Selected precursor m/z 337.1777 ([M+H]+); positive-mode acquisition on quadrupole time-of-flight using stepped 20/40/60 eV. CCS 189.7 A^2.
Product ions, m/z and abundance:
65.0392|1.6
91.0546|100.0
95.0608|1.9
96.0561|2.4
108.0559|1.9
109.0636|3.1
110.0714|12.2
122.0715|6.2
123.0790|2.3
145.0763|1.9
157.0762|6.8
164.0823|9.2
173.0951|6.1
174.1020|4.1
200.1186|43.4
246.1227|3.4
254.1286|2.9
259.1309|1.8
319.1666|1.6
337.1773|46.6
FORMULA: C18H20N6O
SMILES: Cn1cc(N2CCC(Nc3cnn(Cc4ccccc4)c3)C2=O)cn1
